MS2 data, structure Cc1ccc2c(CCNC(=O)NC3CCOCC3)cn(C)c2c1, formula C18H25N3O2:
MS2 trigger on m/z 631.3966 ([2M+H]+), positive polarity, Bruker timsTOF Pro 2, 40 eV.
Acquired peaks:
DOMINANT, >30%: 172.112 [C12H14N+]	215.118 [C13H15N2O+]	316.202 [C18H26N3O2+]
INTERMEDIATE, 5-30%: 102.092 [C5H12NO+]	189.139 [C12H17N2+]
Ion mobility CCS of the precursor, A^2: 254.6
